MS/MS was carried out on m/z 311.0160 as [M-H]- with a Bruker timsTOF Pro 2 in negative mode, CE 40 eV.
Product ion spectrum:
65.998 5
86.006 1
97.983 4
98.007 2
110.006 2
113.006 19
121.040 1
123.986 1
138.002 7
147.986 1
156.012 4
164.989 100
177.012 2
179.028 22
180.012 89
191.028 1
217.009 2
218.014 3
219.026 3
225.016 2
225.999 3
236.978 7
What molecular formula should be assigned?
C12H12N2O4S2
Name:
2-{2-[(4-methoxythiophen-2-yl)formamido]ethyl}-1,3-thiazole-4-carboxylic acid
Report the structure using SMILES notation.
COc1csc(C(=O)NCCc2nc(C(=O)O)cs2)c1
